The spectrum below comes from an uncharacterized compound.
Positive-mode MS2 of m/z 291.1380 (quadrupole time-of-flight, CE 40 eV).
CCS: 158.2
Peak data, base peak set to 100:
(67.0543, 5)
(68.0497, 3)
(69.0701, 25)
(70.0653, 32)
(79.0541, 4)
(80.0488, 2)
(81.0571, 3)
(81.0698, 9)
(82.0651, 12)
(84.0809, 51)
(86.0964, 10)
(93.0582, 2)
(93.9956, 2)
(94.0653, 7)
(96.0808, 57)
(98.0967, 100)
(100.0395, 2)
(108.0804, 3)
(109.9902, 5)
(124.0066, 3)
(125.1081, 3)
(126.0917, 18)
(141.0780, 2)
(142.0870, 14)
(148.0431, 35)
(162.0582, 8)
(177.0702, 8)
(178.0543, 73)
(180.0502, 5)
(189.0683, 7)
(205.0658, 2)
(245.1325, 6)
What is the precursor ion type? [M+H]+. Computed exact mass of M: 290.1300. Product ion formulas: 178.0543 C6H12NO3S+, 98.0967 C6H12N+, 96.0808 C6H10N+. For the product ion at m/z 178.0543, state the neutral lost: C6H11NO. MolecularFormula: C12H22N2O4S. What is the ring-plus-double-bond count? 3. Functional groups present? carboxylic acid, sulfonamide, piperidine, pyrrolidine. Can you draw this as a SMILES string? CC1CN(S(=O)(=O)N2CCCC2C)CCC1C(=O)O. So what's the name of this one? 3-methyl-1-[(2-methylpyrrolidin-1-yl)sulfonyl]piperidine-4-carboxylic acid.
